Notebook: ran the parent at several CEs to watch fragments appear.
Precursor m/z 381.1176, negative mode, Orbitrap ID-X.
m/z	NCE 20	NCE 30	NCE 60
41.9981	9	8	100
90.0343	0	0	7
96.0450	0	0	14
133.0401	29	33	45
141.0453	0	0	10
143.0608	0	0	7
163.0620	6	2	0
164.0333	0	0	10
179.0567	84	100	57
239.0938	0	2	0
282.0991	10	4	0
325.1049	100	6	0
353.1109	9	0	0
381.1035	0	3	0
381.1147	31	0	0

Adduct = [M-H]-
Fragments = 179.0567 C7H7N4O2-, 133.0401 C7H5N2O-, 41.9981 CNO-
Formula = C15H14N10O3
Smiles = Cn1ccnc1C1(CNC(=O)c2ccc(-c3nn[nH]n3)cn2)NC(=O)NC1=O
